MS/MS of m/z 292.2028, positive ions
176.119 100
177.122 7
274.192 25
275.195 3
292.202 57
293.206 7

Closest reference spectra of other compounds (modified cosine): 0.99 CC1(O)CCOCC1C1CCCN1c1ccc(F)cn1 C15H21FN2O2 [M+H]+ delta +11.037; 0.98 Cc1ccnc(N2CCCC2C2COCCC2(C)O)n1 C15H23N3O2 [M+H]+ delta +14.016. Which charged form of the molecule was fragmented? [M+H]+. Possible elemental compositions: C9H25N9S (+0.6 ppm), C14H30NO3P (-2.8 ppm), C16H25N3O2 (+2.9 ppm); 9 CHNOPSFCl formulas within 10 ppm. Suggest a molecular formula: C16H25N3O2. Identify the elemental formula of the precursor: C16H26N3O2+. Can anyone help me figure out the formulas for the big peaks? 274.192 C16H24N3O+, 176.119 C10H14N3+. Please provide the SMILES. Cc1cnc(N2CCCC2C2COCCC2(C)O)nc1C. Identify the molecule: 3-[1-(4,5-dimethylpyrimidin-2-yl)pyrrolidin-2-yl]-4-methyloxan-4-ol. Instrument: Bruker timsTOF Pro 2. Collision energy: 20 eV. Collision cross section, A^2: 167.2.
